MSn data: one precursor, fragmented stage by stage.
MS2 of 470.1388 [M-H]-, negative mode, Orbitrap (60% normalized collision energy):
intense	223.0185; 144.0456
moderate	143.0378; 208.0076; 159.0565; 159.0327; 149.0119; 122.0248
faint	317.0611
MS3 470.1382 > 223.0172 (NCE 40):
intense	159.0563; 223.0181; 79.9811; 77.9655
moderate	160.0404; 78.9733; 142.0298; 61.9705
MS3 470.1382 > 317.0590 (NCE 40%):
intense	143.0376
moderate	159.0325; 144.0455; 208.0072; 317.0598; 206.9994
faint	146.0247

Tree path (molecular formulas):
C23H24N3O6S- -(C14H17NO3)-> C9H7N2O3S-
C23H24N3O6S- -(C8H11NO2)-> C15H13N2O4S-
1. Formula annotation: C23H25N3O6S
2. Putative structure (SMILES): COc1ccc(NC(=O)C2CCN(S(=O)(=O)c3ccc4[nH]c(=O)ccc4c3)CC2)c(OC)c1
3. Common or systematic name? N-(2,4-dimethoxyphenyl)-1-[(2-oxo-1,2-dihydroquinolin-6-yl)sulfonyl]piperidine-4-carboxamide
